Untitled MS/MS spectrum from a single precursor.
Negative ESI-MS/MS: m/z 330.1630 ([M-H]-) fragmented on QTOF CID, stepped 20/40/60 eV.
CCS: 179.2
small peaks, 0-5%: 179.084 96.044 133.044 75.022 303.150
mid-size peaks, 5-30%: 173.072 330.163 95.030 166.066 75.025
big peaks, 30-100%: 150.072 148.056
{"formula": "C18H22FN3O2", "smiles": "CCC(NC(=O)NC1CC1c1cccc(F)c1)c1c(C)noc1C"}
